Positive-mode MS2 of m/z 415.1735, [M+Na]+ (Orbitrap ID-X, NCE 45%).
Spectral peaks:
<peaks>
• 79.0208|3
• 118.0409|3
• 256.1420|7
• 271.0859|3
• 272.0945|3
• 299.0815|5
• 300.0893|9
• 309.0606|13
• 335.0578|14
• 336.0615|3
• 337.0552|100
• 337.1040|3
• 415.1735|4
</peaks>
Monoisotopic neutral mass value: 392.1848
Empirical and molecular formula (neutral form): C22H24N4O3
Any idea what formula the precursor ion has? C22H24N4NaO3+
What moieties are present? amide; benzene ring; pyrrolidine; pyrimidine
Which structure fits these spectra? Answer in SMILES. Cc1cnc(OCC23CCCC2CN(C(=O)Cc2noc4ccccc24)C3)nc1
